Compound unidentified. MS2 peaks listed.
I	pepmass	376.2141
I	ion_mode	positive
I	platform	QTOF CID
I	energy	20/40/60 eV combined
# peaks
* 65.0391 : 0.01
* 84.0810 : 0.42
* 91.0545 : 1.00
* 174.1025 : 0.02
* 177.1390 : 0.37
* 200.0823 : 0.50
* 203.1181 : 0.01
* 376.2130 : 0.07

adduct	[M+H]+
formula	C22H25N5O
name	N-(1-benzyl-1H-pyrazol-3-yl)-3-(phenylamino)piperidine-1-carboxamide
smiles	O=C(Nc1ccn(Cc2ccccc2)n1)N1CCCC(Nc2ccccc2)C1
